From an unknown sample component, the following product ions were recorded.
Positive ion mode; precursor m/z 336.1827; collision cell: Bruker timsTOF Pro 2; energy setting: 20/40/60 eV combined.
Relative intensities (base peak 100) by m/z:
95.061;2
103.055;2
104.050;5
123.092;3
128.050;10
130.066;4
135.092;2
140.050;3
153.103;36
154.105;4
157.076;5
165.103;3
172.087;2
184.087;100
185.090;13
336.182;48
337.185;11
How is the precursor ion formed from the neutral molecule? [M+H]+
Neutral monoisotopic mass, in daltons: 335.1746
Q: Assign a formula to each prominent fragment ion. 184.087 C11H10N3+; 157.076 C10H9N2+; 153.103 C8H13N2O+
Identify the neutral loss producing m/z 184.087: C8H12N2O
Candidate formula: C19H21N5O
Annotation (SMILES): Cn1nccc1C1OCCC1CNc1cc(-c2ccccc2)ncn1
Record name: N-{[(2R,3S)-2-(1-methyl-1H-pyrazol-5-yl)oxolan-3-yl]methyl}-6-phenylpyrimidin-4-amine
